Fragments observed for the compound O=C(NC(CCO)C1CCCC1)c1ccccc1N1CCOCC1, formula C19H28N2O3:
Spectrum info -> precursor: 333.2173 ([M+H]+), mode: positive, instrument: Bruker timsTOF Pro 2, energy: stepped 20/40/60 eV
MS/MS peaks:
Moderate (5 to 30%): 315.208 / 172.077 / 160.077 / 146.061 / 132.081 / 115.055 / 105.034 / 91.054
Major (over 30%): 333.218 / 190.087 / 144.081
